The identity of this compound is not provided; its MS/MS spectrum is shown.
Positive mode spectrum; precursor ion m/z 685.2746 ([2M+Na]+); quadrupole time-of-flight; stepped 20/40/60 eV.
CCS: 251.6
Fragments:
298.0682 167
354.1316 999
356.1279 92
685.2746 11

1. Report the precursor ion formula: C36H42N2NaO10+
2. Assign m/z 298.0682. C14H13NNaO5+
3. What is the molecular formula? C18H21NO5
4. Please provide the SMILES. CCOC(=O)CN(C(=O)c1cc2ccccc2c(=O)o1)C(C)(C)C
